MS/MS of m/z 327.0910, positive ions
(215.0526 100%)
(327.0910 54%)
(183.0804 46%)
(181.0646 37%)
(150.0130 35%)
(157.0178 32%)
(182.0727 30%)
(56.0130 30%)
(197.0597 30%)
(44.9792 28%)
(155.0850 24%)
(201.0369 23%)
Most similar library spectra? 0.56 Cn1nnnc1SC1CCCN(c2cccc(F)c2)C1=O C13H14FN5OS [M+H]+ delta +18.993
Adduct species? [M+H]+
Write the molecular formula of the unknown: C16H14N4O2S
Detected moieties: ketone, thioether, benzene ring
Tentative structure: Cn1nnnc1SCC(=O)c1ccc(Oc2ccccc2)cc1
Which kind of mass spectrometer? Orbitrap ID-X
Energy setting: merged NCE 20/30/60
